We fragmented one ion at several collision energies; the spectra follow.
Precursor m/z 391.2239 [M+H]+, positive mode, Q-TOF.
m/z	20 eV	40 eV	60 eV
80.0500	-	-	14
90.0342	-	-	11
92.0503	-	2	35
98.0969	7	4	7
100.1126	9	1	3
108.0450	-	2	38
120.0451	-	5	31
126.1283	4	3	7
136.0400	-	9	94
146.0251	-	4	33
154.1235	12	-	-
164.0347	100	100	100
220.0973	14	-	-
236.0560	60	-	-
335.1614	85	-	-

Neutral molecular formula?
C21H30N2O5
Proposed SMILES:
CC1CCN(C(=O)C(C)OC(=O)c2cccc(NC(=O)OC(C)(C)C)c2)CC1
Name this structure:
1-(4-methylpiperidin-1-yl)-1-oxopropan-2-yl 3-{[(tert-butoxy)carbonyl]amino}benzoate
